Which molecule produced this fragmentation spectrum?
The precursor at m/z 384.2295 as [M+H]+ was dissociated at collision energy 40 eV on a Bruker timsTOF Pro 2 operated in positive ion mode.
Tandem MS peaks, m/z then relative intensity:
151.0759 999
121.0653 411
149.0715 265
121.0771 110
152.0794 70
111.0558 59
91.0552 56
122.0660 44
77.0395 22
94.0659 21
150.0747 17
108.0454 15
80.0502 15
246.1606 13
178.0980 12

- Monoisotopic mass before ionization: 383.2209
- Precursor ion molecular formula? C22H30N3O3+
- Formula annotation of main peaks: 151.0759 C9H11O2+; 149.0715 C8H9N2O+; 121.0653 C8H9O+
- Write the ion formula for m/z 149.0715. C8H9N2O+
- To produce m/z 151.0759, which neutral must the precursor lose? C13H19N3O
- Structurally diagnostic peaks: 121.0653 = methoxybenzyl, 91.0552 = benzyl/tropylium, 77.0395 = phenyl
- Give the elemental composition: C22H29N3O3
- Number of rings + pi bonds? 10
- What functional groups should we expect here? amide, methoxy, benzene ring, pyrazole
- Canonical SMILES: n1cc(C2CC2C(=O)N(Cc2ccc(OC)cc2OC)CC2CCC2)cn1C
